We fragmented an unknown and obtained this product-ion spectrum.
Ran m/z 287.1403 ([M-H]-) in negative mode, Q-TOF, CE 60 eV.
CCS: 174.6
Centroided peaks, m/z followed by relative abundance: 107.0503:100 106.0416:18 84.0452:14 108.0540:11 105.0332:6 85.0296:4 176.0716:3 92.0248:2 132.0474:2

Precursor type [M-H]-; M(neutral) = 287.1403 + 1.0073 = 288.1476 Da.
Within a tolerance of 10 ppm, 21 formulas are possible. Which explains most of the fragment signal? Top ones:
C16H20N2O3 +0.6 ppm, 97%
C10H21N6O2P +4.2 ppm, 100%
C9H17FN8O2 +6.0 ppm, 100%
Candidate C16H20N2O3 preferred (+0.6 ppm, RDBE 8); candidates such as C10H21N6O2P achieve the same coverage only with more heteroatom kinds.
Product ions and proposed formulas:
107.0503 C7H7O-, loss of C9H12N2O2
106.0416 C7H6O-, loss of C9H13N2O2
105.0332 C7H5O-, loss of C9H14N2O2
84.0452 C4H6NO-, loss of C12H13NO2
Which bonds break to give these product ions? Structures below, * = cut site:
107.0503 *c1cc(C)ccc1O
106.0416 *c1cc(C)ccc1O
105.0332 *c1cc(C)ccc1O
84.0452 *N(*)C(=O)C1CC1
The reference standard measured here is 2-(4-cyclopropanecarbonylpiperazine-1-carbonyl)-4-methylphenol, C16H20N2O3, Cc1ccc(O)c(C(=O)N2CCN(C(=O)C3CC3)CC2)c1.
